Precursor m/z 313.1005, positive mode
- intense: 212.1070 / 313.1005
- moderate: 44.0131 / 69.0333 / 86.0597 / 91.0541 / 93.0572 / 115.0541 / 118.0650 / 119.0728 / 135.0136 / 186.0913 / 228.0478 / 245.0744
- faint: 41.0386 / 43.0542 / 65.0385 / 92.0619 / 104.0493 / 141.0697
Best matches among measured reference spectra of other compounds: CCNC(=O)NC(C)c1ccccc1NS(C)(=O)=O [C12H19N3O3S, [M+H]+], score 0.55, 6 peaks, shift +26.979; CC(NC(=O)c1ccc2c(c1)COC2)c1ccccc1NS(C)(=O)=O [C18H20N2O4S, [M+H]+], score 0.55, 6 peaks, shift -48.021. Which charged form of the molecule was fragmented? [M+H]+. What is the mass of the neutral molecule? 312.0932. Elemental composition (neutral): C17H16N2O2S. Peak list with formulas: 245.0744 C13H13N2OS+, 228.0478 C13H10NOS+, 212.1070 C14H14NO+, 119.0728 C8H9N+, 118.0650 C8H8N+, 93.0572 C6H7N+, 69.0333 C4H5O+, 44.0131 CH2NO+. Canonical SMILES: CC1CC(=O)NC(=S)N1c1ccc(Oc2ccccc2)cc1. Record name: 6-methyl-1-(4-phenoxyphenyl)-2-thioxotetrahydro-4(1H)-pyrimidinone. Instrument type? Orbitrap ID-X, MSn scans merged into one pseudo-MS2. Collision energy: merged NCE 20/40/45/60.
